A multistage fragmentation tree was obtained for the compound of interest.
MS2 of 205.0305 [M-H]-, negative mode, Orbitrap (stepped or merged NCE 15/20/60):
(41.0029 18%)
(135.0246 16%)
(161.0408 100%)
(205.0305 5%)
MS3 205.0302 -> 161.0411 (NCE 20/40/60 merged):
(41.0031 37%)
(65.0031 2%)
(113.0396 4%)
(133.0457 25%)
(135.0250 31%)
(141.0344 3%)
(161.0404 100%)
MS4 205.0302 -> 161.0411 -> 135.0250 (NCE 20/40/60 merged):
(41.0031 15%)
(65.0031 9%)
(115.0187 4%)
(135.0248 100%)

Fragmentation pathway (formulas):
C11H6FO3- -(CO2)-> C10H6FO- -(C2H2)-> C8H4FO-
Question: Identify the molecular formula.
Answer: C11H7FO3
Question: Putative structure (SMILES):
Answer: c1cc(-c2ccoc2C(=O)O)ccc1F
